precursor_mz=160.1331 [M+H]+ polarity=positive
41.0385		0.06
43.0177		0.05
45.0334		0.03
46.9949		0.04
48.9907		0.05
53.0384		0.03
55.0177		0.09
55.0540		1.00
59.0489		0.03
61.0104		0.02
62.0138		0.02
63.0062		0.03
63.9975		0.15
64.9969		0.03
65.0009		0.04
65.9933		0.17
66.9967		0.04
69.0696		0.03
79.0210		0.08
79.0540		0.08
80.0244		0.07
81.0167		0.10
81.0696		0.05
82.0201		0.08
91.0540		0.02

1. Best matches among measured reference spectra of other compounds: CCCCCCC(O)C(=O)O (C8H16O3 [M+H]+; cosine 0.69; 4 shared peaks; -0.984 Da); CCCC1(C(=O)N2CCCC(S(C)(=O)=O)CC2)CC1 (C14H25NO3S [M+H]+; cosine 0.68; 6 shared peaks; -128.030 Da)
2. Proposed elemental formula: C8H17NO2
3. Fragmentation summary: 79.0540 C6H7+; 55.0540 C4H7+; 55.0177 C3H3O+
4. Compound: 8-Aminooctanoic acid
5. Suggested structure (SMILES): C(CCCN)CCCC(=O)O
6. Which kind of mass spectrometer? Orbitrap ID-X
7. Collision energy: NCE 60%
